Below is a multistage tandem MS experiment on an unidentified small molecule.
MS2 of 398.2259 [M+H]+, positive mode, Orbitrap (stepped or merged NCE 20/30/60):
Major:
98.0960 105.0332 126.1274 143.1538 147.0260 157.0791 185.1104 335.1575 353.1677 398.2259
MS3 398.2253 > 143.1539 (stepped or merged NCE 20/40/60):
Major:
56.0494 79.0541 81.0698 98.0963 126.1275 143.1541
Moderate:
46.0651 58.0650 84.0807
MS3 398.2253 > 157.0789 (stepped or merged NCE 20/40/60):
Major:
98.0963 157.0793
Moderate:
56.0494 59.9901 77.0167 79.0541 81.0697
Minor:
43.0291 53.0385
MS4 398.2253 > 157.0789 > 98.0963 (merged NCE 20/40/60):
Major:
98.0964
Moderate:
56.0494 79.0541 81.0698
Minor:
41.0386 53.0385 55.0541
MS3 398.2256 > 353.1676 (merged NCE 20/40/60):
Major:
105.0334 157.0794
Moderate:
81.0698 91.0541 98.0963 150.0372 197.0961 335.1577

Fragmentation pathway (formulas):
C23H32N3OS+ -(C15H13NOS)-> C8H19N2+
C23H32N3OS+ -(C16H19NO)-> C7H13N2S+ -(CHNS)-> C6H12N+
C23H32N3OS+ -(C2H7N)-> C21H25N2OS+
Elemental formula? C23H31N3OS. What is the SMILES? CN(C)C1CCCCC1NC(=S)NC(c1ccccc1)C(O)c1ccccc1.
